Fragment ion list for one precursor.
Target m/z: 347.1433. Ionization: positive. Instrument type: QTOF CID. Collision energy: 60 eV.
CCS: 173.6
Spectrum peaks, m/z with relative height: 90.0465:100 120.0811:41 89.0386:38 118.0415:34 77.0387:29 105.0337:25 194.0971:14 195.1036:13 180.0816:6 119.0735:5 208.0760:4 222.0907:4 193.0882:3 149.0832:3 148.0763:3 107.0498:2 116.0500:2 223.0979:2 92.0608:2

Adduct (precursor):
[M+H]+
Provide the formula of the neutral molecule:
C18H22N2O3S
Q: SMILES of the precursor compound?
CCS(=O)(=O)c1ccc(N(C)Cc2ccc(C(=O)NC)cc2)cc1
